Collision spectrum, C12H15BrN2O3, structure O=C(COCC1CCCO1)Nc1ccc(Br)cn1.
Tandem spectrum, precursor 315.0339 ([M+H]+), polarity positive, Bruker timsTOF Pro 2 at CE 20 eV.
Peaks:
67.054 (4)
71.049 (3)
73.065 (5)
83.049 (4)
85.065 (44)
115.076 (50)
184.971 (9)
212.966 (100)
315.034 (71)
CCS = 158.8
